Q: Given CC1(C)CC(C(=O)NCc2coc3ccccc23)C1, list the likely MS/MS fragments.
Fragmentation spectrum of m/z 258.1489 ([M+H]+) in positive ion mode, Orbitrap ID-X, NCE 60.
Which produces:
strong (>30%): 55.0540 103.0539 131.0488
medium (5-30%): 83.0852 95.0488 120.0805
